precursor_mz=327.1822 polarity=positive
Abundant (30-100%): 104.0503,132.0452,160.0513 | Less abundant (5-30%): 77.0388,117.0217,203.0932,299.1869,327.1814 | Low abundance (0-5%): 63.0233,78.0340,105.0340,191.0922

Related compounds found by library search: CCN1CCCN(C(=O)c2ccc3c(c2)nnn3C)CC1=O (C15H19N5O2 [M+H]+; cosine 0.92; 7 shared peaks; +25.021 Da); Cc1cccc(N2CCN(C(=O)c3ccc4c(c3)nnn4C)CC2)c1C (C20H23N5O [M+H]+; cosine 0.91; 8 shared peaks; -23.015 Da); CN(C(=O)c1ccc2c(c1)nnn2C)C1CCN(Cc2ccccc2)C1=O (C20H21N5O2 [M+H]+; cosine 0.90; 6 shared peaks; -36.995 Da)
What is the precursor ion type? [M+H-NH3]+
What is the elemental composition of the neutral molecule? C18H25N5O2
Structurally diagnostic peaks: 105.0340 = benzoyl, 77.0388 = phenyl
Degrees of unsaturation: 9
SMILES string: Cn1nnc2cc(C(=O)N(CCC3CCCCC3)CC(N)=O)ccc21
Instrument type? Bruker timsTOF Pro 2
Energy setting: 20/40/60 eV combined
Collision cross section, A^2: 182.4
